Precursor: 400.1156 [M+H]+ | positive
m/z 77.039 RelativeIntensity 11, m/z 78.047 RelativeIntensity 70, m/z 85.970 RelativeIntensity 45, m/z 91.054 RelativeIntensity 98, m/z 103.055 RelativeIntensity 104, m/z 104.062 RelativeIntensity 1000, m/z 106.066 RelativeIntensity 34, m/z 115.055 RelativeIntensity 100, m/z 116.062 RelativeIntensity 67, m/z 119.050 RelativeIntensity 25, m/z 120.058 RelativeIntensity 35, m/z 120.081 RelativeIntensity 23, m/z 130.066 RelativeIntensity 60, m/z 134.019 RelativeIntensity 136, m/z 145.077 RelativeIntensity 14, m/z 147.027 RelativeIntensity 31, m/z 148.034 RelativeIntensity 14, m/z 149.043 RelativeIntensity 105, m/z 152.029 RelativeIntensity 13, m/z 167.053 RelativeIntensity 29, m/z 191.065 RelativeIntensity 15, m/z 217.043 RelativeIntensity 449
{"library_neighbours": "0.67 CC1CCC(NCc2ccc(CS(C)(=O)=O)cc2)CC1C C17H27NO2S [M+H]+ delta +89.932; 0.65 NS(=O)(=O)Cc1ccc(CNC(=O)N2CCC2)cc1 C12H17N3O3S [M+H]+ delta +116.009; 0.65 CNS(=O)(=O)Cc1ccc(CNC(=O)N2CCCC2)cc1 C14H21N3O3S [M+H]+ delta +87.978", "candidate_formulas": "C10H24Cl2FN5O6 (-1.1 ppm), C20H21N3O2S2 (+2.0 ppm), C13H20ClF2N5O5 (-9.5 ppm); 167 CHNOPSFCl formulas within 10 ppm", "formula": "C20H21N3O2S2", "fragments": "217.043 C11H9N2OS+, 134.019 C8H6S+, 104.062 C8H8+", "groups": "urea; benzene ring; thiazole", "smiles": "Cc1ccccc1-c1cnc(NC(=O)NC(CS(C)=O)c2ccccc2)s1", "instrument": "Bruker timsTOF Pro 2", "collision_energy": "60 eV", "ccs": "199.8"}
